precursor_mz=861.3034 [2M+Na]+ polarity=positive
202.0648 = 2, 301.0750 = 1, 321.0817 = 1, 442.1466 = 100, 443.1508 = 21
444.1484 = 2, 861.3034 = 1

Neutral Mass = 419.1567
Formula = C22H26FNO4S
Rdbe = 10
Instrument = Bruker timsTOF Pro 2
Collision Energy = stepped 20/40/60 eV
Ccs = 285.2
